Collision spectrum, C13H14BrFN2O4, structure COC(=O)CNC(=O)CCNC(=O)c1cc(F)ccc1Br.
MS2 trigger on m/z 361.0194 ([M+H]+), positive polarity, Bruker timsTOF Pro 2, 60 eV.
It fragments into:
# abundant
172.940 [C6H3BrF+] 200.935 [C7H3BrFO+]
# less abundant
94.022 [C6H3F+]
Ion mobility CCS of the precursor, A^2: 173.7
